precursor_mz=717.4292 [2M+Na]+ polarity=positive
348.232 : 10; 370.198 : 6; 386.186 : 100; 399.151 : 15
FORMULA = C19H29N3O3
RDBE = 7
INSTRUMENT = Bruker timsTOF Pro 2
COLLISION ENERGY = 20/40 eV combined
CCS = 255.7
